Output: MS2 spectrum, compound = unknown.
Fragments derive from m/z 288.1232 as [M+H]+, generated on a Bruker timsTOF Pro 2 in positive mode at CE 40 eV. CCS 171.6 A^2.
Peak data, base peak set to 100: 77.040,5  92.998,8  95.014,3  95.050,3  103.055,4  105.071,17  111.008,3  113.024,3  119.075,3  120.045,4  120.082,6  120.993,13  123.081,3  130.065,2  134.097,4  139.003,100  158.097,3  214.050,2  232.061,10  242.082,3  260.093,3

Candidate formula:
C16H17NO4
Identify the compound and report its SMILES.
CCc1ccc(CC)c(NC(=O)c2cc(C(=O)O)co2)c1
